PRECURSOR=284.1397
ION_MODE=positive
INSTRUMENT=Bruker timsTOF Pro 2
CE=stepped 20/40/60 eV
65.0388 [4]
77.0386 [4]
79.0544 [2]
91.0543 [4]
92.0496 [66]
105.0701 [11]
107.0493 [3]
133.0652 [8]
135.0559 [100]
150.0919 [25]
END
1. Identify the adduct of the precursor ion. [M+H]+
2. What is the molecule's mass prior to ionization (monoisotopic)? 283.1321
3. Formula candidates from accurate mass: C8H19ClFN7O (+0.2 ppm), C16H17N3O2 (+1.2 ppm), C11H20F3N3S (-2.0 ppm), C10H23Cl2N5 (-2.2 ppm); 22 CHNOPSFCl formulas within 10 ppm
4. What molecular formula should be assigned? C16H17N3O2
5. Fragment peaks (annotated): 150.0919 C9H12NO+, 135.0559 C7H7N2O+, 133.0652 C9H9O+, 105.0701 C8H9+, 92.0496 C6H6N+
6. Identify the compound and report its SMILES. O=C(NCc1ccccn1)N1CCOc2ccccc2C1
